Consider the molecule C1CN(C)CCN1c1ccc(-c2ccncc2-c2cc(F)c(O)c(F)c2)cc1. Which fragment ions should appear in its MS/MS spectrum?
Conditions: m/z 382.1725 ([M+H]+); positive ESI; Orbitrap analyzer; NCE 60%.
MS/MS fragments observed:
strong (>30%): 58.0648 325.1145
medium (5-30%): 42.0336 70.0647 72.0803 305.1084 309.0840 310.0917 311.0989 382.1728
weak (<5%): 56.0491 282.0724 284.0882 297.0933 323.0994 337.1141
